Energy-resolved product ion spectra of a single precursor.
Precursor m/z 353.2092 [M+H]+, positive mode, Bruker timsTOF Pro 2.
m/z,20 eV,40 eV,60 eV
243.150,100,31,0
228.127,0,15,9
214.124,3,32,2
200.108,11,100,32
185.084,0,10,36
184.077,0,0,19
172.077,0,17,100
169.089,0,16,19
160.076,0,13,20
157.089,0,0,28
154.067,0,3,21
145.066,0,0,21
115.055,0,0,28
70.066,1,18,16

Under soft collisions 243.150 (C15H19N2O+) leads; under hard collisions 172.077 (C11H10NO+) leads.
{"formula": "C19H24N6O", "smiles": "c1c(OC)ccc2[nH]cc(C3CCN(Cc4nnnn4C4CC4)CC3)c12"}
